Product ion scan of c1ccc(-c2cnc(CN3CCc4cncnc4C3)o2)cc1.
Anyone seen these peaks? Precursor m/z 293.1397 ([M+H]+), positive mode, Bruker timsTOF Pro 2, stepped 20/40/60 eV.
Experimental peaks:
77.039 ... 176 C6H5+ / 103.055 ... 1000 / 105.034 ... 145 / 107.060 ... 40 C6H7N2+ / 119.061 ... 61 C7H7N2+ / 120.056 ... 68 C6H6N3+ / 134.071 ... 154 C7H8N3+ / 135.079 ... 518 / 148.087 ... 347 C8H10N3+ / 158.061 ... 888 C10H8NO+ / 160.076 ... 104 C10H10NO+ / 293.140 ... 38 C17H17N4O+
